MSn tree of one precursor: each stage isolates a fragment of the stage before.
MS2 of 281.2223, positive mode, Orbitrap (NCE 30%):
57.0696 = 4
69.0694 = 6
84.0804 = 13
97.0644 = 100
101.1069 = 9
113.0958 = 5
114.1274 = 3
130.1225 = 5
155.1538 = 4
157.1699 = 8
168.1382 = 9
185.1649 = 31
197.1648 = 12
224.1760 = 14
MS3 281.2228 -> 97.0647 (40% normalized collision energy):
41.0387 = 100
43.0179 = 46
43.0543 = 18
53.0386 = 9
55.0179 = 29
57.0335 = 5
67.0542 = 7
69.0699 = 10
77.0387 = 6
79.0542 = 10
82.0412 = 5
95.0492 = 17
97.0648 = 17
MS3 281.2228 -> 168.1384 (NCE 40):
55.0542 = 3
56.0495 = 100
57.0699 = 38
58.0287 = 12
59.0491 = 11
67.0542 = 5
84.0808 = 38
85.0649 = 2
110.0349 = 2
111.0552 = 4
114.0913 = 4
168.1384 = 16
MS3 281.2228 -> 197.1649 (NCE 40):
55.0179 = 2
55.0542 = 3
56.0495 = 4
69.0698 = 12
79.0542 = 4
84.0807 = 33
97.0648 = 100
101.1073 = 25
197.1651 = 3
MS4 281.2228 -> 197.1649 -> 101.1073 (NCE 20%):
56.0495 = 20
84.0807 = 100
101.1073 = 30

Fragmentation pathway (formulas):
C16H29N2O2+ -(C10H20N2O)-> C6H9O+
C16H29N2O2+ -(C6H11NO)-> C10H18NO+
C16H29N2O2+ -(C5H8O)-> C11H21N2O+ -(C6H8O)-> C5H13N2+
1. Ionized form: [M+H]+
2. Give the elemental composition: C16H28N2O2
3. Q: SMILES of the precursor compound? CC(C)CC(=O)N1CCC(NC(=O)C2CC2(C)C)CC1
